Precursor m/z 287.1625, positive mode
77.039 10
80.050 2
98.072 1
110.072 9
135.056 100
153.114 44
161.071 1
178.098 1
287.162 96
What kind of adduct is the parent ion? [M+H]+. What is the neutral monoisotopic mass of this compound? 286.1542. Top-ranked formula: C14H18N6O. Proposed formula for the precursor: C14H19N6O+. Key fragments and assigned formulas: 153.114 C7H13N4+, 135.056 C7H7N2O+, 110.072 C5H8N3+. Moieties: amide, pyrazole. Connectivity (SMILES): CCc1nnc2n1CCN(C(=O)c1n[nH]c3c1CCC3)C2. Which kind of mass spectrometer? Bruker timsTOF Pro 2. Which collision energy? 20/40/60 eV combined. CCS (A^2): 172.8.
